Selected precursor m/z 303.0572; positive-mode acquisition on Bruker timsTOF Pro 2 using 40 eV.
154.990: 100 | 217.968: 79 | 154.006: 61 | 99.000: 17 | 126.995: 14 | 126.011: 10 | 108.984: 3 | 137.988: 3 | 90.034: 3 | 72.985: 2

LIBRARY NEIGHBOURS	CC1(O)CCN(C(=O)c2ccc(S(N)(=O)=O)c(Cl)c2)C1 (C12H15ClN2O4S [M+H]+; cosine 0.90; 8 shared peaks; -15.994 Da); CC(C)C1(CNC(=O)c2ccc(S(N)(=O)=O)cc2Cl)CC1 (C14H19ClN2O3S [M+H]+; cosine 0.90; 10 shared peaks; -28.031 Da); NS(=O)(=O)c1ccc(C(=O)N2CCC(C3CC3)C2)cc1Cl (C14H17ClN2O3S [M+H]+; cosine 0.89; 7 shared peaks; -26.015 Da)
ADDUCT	[M+H]+
FORMULA	C12H15ClN2O3S
SMILES	C=C(C)CN(C)C(=O)c1ccc(S(N)(=O)=O)cc1Cl
